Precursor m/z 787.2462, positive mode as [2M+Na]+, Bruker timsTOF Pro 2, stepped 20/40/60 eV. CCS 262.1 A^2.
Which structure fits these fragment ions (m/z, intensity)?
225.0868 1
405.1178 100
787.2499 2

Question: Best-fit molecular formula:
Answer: C19H18N4O5
Question: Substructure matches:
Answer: amide, nitro, benzene ring, pyrazole
Question: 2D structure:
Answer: Cc1c(NC(=O)COc2ccc([N+](=O)[O-])cc2)c(=O)n(-c2ccccc2)n1C
